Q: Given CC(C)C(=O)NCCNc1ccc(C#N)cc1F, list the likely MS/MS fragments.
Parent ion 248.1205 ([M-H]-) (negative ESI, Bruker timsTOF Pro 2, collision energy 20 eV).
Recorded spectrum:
strong (>30%): 135.037
medium (5-30%): 248.121 228.114 178.079 158.072
weak (<5%): 141.046
Collision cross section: 160.3
